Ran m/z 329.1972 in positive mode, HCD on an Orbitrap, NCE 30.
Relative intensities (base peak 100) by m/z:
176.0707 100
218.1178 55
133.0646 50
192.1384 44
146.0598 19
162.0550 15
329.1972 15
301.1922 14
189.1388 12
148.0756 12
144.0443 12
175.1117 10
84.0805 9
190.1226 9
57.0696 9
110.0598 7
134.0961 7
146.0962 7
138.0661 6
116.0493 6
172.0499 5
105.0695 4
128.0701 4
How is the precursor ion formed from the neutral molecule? [M+H]+
What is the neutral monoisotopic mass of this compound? 328.1899
Formula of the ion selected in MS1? C18H25N4O2+
Loss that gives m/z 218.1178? C5H9N3
Elemental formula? C18H24N4O2
Q: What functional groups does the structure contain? amide; benzene ring
SMILES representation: n1nc(CC(=O)N2CCc3cc(OCCC)ccc3C2)cn1CC
